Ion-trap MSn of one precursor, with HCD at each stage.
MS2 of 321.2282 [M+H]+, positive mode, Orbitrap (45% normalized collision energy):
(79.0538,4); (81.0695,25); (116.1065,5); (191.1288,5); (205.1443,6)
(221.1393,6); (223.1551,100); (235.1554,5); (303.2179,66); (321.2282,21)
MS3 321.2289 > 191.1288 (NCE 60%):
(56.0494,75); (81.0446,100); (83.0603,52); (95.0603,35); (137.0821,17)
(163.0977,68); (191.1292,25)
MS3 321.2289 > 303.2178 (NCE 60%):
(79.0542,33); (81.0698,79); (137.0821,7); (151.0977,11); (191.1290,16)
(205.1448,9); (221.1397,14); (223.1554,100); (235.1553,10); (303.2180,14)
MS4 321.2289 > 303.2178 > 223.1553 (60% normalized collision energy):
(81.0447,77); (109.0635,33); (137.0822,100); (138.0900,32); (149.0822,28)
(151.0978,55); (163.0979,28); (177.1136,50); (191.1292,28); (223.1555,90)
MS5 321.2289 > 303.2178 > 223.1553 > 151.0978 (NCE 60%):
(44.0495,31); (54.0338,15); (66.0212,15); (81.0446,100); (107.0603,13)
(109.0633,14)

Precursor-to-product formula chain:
C17H29N4O2+ -(C7H14O2)-> C10H15N4+
C17H29N4O2+ -(H2O)-> C17H27N4O+ -(C6H8)-> C11H19N4O+ -(C4H8O)-> C7H11N4+
Determine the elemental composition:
C17H28N4O2
Enter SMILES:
CN(CC1(O)CCCC1)c1cc(N2CCCC(CO)C2)ncn1
